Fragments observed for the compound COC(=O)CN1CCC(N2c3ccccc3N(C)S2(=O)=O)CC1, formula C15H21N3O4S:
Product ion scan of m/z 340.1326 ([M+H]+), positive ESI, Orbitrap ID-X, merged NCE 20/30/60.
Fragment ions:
tall, 30-100%: m/z 147.091	154.086	175.123	340.132
medium, 5-30%: m/z 94.065	102.055	119.060	156.102
